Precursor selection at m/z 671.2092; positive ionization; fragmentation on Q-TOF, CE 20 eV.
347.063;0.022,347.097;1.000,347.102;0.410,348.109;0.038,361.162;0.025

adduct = [2M+Na]+
formula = C16H15F3N2O2
